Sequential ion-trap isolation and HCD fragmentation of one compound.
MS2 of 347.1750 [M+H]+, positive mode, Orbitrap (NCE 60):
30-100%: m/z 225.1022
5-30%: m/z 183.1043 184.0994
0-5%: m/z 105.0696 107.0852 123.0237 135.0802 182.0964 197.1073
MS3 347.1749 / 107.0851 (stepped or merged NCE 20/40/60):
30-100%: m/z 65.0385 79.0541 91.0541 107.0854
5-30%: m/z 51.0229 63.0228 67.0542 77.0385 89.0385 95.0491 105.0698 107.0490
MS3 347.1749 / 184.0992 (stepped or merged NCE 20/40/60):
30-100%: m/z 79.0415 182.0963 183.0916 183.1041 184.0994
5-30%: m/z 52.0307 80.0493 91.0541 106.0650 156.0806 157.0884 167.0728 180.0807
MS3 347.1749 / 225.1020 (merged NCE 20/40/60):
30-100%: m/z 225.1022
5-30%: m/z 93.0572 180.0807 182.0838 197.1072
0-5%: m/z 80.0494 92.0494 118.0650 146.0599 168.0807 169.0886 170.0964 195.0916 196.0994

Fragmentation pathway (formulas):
C22H23N2O2+, minus C14H12N2O2 gives C8H11+
C22H23N2O2+, minus C10H11O2 gives C12H12N2+
C22H23N2O2+, minus C8H10O gives C14H13N2O+
FORMULA: C22H22N2O2
SMILES: Cc1ccc(OCC(=O)Nc2ccc(Cc3ccncc3)cc2)cc1C
